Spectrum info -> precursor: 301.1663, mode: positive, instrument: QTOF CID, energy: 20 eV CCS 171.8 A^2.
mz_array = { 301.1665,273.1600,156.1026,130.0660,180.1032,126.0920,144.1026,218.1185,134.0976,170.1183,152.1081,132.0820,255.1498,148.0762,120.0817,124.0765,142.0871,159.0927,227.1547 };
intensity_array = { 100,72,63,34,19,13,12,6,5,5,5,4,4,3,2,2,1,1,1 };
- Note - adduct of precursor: [M+H]+
- Top-ranked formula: C16H20N4O2
- Assigned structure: O=C(O)CCC1CCCN1Cc1cn(-c2ccccc2)nn1
